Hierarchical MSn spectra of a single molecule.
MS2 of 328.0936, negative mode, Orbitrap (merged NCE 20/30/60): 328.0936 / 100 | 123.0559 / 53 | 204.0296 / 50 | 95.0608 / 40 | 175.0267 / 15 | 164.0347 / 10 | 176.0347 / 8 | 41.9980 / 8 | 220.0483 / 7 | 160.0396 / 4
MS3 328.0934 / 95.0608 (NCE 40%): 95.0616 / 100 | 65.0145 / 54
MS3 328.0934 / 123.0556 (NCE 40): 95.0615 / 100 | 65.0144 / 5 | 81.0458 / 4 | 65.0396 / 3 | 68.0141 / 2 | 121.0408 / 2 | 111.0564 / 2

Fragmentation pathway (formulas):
C16H14N3O5-, minus C11H7NO5 gives C5H7N2-
C16H14N3O5-, minus C10H7NO4 gives C6H7N2O-
Question: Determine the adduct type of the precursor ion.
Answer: [M-H]-
Question: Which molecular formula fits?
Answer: C16H15N3O5
Question: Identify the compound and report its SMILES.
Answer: CC(=NNC(=O)CNC(=O)c1ccc2c(c1)OCO2)c1ccco1
